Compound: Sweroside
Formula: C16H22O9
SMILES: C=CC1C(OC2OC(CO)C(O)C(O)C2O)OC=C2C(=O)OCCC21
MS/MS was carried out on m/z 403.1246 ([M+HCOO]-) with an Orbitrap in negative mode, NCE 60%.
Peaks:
{"ions": {"44.9978": 100.0,"59.0134": 9.5,"69.0342": 3.4,"71.0134": 3.4,"81.0341": 17.0,"125.0239": 3.7}}
